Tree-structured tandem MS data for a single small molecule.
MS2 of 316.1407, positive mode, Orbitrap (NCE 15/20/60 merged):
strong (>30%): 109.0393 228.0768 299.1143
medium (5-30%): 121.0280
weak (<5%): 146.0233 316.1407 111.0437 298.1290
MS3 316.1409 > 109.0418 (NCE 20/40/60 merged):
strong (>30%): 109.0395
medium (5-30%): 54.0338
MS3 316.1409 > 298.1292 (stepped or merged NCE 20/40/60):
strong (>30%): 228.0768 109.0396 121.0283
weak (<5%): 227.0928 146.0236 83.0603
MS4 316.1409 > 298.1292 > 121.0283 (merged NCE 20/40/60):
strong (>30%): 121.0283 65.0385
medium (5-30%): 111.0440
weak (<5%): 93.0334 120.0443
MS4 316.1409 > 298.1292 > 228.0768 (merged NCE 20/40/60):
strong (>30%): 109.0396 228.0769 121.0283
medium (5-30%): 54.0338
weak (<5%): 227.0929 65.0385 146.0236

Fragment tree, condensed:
C15H18N5O3+ -(H2O)-> C15H16N5O2+ -(C3H6N2)-> C12H10N3O2+
Precursor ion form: [M+H]+
What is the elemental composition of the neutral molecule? C15H17N5O3
Best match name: N-{4-[(2-carbamoylethyl)carbamoyl]phenyl}-1-methyl-1H-pyrazole-5-carboxamide
Any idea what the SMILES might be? c1cc(NC(=O)c2ccnn2C)ccc1C(=O)NCCC(N)=O
